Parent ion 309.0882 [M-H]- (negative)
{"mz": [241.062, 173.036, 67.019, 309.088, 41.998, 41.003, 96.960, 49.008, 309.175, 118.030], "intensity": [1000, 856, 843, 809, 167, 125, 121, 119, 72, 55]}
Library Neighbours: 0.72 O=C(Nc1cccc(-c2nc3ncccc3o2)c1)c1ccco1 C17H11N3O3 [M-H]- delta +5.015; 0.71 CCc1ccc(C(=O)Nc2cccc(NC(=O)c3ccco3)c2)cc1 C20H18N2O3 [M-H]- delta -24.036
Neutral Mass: 310.0954
Formula: C17H14N2O4
Diagnostic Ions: 41.998 = cyanate
Smiles: Cc1ccc(NC(=O)c2ccco2)cc1NC(=O)c1ccco1
Instrument: Orbitrap ID-X, MSn scans merged into one pseudo-MS2
Collision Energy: NCE 20/40/45/60 merged
